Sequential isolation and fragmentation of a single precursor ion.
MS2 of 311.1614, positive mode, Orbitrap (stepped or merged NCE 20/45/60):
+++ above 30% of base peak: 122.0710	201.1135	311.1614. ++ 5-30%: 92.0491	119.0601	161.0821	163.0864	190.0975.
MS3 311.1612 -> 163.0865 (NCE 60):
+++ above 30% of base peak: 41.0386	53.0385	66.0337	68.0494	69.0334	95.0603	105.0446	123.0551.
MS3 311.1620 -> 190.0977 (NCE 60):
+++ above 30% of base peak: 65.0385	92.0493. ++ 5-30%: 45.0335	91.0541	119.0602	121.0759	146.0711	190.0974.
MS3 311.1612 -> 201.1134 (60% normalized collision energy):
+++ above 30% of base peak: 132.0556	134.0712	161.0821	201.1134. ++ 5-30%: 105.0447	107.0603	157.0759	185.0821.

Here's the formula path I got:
C16H19N6O+ -(C6H7N3)-> C10H12N3O+
C16H19N6O+ -(C5H6N2O)-> C11H13N4+
Q: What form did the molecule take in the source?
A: [M+H]+
Q: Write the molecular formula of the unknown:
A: C16H18N6O
Q: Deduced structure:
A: O=C(c1cc2c(nn1)CCC2)N1CCN(c2ncccn2)CC1
